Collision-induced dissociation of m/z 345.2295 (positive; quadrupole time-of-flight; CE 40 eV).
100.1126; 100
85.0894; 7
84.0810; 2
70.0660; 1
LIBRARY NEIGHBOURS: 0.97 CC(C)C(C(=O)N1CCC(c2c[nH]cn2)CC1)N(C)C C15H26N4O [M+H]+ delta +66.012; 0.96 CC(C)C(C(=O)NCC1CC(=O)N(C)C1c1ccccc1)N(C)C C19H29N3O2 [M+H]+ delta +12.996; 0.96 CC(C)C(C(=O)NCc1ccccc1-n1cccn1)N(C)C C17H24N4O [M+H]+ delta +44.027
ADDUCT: [M+H]+
FORMULA: C19H28N4O2
PRECURSOR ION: C19H29N4O2+
SMILES: CC(C)C(C(=O)N1CCC(n2c(=O)[nH]c3ccccc32)CC1)N(C)C
